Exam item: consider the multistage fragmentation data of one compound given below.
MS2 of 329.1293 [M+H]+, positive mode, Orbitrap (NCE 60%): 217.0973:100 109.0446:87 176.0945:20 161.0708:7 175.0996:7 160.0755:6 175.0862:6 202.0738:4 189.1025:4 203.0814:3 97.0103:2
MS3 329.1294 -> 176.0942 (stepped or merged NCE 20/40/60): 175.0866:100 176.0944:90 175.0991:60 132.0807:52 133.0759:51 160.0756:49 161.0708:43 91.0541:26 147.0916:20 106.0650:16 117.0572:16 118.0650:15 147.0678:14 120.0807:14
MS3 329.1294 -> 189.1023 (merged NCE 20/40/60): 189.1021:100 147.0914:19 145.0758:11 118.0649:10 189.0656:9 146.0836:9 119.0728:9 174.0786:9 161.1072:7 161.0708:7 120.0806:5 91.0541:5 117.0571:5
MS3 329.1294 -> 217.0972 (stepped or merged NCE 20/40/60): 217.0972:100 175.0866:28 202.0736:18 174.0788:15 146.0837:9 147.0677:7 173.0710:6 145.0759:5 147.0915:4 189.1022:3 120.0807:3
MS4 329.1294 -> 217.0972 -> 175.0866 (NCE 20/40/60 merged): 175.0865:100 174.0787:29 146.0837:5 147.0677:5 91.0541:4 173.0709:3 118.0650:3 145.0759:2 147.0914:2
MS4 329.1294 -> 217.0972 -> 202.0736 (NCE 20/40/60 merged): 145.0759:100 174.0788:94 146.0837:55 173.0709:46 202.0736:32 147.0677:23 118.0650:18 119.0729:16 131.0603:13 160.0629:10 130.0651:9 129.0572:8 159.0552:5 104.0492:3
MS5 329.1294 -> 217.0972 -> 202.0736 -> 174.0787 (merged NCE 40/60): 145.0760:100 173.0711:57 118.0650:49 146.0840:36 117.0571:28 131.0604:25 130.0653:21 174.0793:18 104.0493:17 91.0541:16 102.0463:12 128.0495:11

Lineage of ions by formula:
C18H18FN2O3+ -(C8H6FO2)-> C10H12N2O+
C18H18FN2O3+ -(C7H5FO2)-> C11H13N2O+
C18H18FN2O3+ -(C6H5FO)-> C12H13N2O2+ -(C2H2O)-> C10H11N2O+
C18H18FN2O3+ -(C6H5FO)-> C12H13N2O2+ -(CH3)-> C11H10N2O2+ -(CO)-> C10H10N2O+
Suggest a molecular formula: C18H17FN2O3. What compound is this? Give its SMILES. C(=O)(COc1ccc(F)cc1)Nc1ccc2c(c1)CCC(=O)N2C.
